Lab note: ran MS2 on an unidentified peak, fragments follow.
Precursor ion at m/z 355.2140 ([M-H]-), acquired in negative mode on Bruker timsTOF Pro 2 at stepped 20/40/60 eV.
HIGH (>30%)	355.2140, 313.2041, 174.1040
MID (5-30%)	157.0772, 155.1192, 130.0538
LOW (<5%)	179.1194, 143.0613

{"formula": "C20H28N4O2", "smiles": "C1(NC(C)=O)(C(=O)NCCCc2nc3ccccc3[nH]2)CCC(C)CC1", "name": "N-[3-(1H-1,3-benzodiazol-2-yl)propyl]-1-acetamido-4-methylcyclohexane-1-carboxamide"}
